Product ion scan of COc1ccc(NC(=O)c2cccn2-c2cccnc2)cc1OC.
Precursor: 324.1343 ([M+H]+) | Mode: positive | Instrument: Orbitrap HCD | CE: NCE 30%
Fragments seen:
mz[145.0759] = 999 C9H9N2+; mz[152.0706] = 106 C8H10NO2+; mz[154.0861] = 85 C8H12NO2+; mz[171.0553] = 959 C10H7N2O+; mz[324.1341] = 298 C18H18N3O3+
